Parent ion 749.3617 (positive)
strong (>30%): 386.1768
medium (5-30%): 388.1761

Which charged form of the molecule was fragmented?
[2M+Na]+
Proposed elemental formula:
C20H29NO3S
Give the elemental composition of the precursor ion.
C40H58N2NaO6S2+
Annotate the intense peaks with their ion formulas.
386.1768 C20H29NNaO3S+
Which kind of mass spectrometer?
Bruker timsTOF Pro 2
Energy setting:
20 eV
CCS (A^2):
271.2
